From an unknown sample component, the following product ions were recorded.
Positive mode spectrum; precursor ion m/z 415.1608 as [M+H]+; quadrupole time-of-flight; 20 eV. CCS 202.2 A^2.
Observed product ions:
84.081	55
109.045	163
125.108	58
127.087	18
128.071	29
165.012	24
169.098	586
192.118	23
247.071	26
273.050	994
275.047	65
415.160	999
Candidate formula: C21H23FN4O2S. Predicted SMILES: CC(=O)NC1CCCN(C(=O)c2cc3c(C)nn(Cc4ccc(F)cc4)c3s2)C1.
